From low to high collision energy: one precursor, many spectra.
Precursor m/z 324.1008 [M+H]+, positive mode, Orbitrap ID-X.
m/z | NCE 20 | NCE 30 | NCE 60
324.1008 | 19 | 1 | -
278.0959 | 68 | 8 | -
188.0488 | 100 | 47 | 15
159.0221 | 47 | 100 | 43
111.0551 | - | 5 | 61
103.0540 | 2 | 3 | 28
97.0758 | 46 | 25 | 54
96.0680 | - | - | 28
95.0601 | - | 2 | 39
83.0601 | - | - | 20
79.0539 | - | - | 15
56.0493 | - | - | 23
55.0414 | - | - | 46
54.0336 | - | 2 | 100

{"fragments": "278.0959 C13H16N3O2S+; 188.0488 C6H10N3O2S+; 159.0221 C5H7N2O2S+; 103.0540 C8H7+; 97.0758 C5H9N2+; 96.0680 C5H8N2+; 95.0601 C5H7N2+; 83.0601 C4H7N2+", "formula": "C14H17N3O4S", "smiles": "c1ccc(C(CNS(=O)(=O)c2c(C)cnn2C)C(=O)O)cc1"}
